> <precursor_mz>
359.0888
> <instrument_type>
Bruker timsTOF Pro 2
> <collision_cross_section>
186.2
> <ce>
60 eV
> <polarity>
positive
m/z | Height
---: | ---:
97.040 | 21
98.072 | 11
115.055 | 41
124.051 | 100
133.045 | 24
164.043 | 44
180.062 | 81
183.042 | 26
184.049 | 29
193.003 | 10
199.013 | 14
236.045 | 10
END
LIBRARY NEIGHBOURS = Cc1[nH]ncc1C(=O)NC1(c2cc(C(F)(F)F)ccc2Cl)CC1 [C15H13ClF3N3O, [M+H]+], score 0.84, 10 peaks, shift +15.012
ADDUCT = [M+H]+
FORMULA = C15H14ClF3N4O
FRAGMENTS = 236.045 C10H10ClF3N+; 183.042 C10H6F3+; 180.062 C10H8F2N+; 124.051 C5H6N3O+; 98.072 C4H8N3+
RDBE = 9
SMILES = Cn1ncc(C(=O)NC2(c3cc(C(F)(F)F)ccc3Cl)CC2)c1N
